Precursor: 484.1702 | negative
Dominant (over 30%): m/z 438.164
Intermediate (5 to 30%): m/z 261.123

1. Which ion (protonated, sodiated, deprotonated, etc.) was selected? [M+HCOO]-
2. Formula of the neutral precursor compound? C21H24F3N3O4
3. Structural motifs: amide, methoxy, tertiary amine, benzene ring, pyridine, piperidine, trifluoromethyl
4. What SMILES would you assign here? C1CCCCN1Cc1cc(=O)c(OC)cn1CC(=O)Nc1ccc(OC(F)(F)F)cc1
5. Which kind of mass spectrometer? Orbitrap ID-X
6. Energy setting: 20% (normalized)
